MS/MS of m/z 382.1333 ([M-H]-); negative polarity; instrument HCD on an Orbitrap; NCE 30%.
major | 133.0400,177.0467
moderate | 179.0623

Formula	C21H22ClN3O2
Rdbe	12
Smiles	O=C(NCCn1cc(-c2ccco2)cn1)C1(c2ccc(Cl)cc2)CCCC1
